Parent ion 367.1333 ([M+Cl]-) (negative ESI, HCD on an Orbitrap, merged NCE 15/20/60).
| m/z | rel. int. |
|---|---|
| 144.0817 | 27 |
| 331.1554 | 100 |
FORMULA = C20H20N4O
SMILES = c1cccc2n[nH]c(CCC(=O)N(C)C(C)c3cccc(C#N)c3)c12
